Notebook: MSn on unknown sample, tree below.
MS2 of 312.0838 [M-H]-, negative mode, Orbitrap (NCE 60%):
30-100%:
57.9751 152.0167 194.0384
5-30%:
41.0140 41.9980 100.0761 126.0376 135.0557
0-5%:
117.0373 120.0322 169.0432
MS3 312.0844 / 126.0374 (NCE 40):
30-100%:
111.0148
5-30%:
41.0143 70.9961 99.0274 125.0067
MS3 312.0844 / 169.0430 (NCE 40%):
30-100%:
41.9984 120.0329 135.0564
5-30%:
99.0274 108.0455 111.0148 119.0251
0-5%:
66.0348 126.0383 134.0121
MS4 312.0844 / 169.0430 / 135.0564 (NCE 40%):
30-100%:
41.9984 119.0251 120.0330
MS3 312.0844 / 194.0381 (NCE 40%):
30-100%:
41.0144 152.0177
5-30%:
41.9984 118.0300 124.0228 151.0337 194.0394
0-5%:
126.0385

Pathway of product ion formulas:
C13H18N3O2S2-, minus C7H10N2O2S gives C6H8NS-
C13H18N3O2S2-, minus C6H9NOS gives C7H9N2OS-, minus H2S gives C7H7N2O-
Formula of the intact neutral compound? C13H19N3O2S2. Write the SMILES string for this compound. Cc1sc(NC(=S)NC(=O)CC(C)C)c(C(N)=O)c1C.
